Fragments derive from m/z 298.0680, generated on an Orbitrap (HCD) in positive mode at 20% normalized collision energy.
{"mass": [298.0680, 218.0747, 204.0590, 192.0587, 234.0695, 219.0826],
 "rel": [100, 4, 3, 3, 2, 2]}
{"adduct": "[M+H]+", "formula": "C12H15N3O2S2", "smiles": "Cc1nc(N2CC(S(C)(=O)=O)C2)c2c(C)csc2n1"}
